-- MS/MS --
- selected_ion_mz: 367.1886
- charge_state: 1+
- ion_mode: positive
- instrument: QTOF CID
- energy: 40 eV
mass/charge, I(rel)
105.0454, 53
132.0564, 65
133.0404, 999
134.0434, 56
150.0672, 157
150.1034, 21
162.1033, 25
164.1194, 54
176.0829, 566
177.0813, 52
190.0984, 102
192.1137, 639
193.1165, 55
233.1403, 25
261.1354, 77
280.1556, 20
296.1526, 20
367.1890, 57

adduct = [M+H]+
neutral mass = 366.1804
formula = C19H22N6O2
precursor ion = C19H23N6O2+
fragments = 192.1137 C10H14N3O+, 190.0984 C10H12N3O+, 176.0829 C9H10N3O+, 150.0672 C7H8N3O+, 133.0404 C7H5N2O+
smiles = Cn1cc(C#N)cc1C(=O)N1CCOC(c2ccnc(N3CCCC3)n2)C1
